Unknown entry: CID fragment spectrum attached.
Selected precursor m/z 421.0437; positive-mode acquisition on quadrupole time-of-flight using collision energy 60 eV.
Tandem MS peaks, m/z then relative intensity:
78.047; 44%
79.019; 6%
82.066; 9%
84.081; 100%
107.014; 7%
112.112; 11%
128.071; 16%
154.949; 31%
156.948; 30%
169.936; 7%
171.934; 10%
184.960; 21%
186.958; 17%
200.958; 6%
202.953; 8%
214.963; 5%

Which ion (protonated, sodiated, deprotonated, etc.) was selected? [M+H]+. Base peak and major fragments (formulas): 154.949 C6H4Br+, 84.081 C5H10N+, 78.047 C6H6+. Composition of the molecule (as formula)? C15H21BrN2O5S. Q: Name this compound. ethyl 4-(3-bromo-4-methoxybenzenesulfonamido)piperidine-1-carboxylate. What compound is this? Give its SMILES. CCOC(=O)N1CCC(NS(=O)(=O)c2ccc(OC)c(Br)c2)CC1.
